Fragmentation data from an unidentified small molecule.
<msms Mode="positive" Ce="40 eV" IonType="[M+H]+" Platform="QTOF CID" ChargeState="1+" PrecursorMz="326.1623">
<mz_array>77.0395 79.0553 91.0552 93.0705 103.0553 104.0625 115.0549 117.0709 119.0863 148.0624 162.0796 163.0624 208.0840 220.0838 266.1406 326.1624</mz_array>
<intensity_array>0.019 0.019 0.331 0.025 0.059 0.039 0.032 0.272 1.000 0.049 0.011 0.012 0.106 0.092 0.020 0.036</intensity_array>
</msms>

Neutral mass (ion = [M+H]+): 326.1623 - 1.0073 = 325.1550 Da.
Of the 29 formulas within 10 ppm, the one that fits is C17H19N5O2 (+3.5 ppm, RDBE 11).
Key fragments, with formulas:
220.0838 C9H10N5O2+, loss of C8H10
208.0840 C8H10N5O2+, loss of C9H10
119.0863 C9H11+, loss of C8H9N5O2
117.0709 C9H9+, loss of C8H11N5O2
91.0552 C7H7+, loss of C10H13N5O2; benzyl/tropylium
Substructures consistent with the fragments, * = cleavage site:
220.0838 *CNc1ncnc2c1cnn2CC(=O)OC
208.0840 *Nc1ncnc2c1cnn2CC(=O)OC
119.0863 *CCc1cccc(C)c1
117.0709 *CCc1cccc(C)c1
We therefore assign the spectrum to COC(=O)Cn1ncc2c(NCCc3cccc(C)c3)ncnc21, a compound of formula C17H19N5O2.
